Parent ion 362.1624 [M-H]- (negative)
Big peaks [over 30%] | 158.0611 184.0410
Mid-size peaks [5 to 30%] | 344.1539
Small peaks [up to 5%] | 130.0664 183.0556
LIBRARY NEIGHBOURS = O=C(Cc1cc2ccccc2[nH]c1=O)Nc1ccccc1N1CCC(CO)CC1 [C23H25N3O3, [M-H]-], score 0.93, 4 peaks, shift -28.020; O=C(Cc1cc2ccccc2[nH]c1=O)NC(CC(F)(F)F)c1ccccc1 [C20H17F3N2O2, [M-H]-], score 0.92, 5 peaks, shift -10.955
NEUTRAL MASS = 363.1695
FORMULA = C20H21N5O2
NEUTRAL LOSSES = H2O (water) to 344.1539
SMILES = O=C(Cc1cc2ccccc2[nH]c1=O)NC1CCCN(c2cccnn2)C1
INSTRUMENT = Bruker timsTOF Pro 2
COLLISION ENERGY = 40 eV
CCS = 187.6
